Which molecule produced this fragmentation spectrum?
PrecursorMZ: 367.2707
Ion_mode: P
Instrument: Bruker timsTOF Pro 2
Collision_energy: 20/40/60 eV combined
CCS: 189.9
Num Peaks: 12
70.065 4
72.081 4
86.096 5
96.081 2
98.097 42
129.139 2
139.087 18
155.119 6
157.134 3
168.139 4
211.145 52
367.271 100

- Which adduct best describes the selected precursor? [M+H]+
- Product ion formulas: 211.145 C11H19N2O2+, 139.087 C7H11N2O+, 98.097 C6H12N+
- Calculated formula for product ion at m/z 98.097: C6H12N+
- Best-fit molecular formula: C19H34N4O3
- Does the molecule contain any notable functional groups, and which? lactam, tertiary amine, urea, piperidine
- SMILES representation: C1CC(CN2CCC(NC(=O)N3CCCN(CCC)C(=O)C3)CC2)CO1
- What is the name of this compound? 3-oxo-N-{1-[(oxolan-3-yl)methyl]piperidin-4-yl}-4-propyl-1,4-diazepane-1-carboxamide
